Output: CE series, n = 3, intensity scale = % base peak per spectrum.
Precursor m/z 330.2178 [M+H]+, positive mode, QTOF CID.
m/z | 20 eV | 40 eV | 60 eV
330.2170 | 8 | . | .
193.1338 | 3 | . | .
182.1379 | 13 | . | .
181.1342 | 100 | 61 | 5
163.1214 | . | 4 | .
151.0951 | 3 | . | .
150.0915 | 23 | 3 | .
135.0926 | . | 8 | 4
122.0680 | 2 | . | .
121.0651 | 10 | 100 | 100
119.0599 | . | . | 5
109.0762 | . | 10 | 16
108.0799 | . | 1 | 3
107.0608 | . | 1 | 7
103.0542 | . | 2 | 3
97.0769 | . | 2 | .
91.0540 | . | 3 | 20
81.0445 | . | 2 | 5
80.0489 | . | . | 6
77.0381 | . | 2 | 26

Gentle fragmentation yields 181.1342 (C10H17N2O+) as the main ion, while stronger fragmentation makes 121.0651 (C8H9O+) the main ion.
1. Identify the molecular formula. C19H27N3O2
2. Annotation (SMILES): CCn1cc(C2OCCCC2CNCc2cccc(CO)c2)cn1
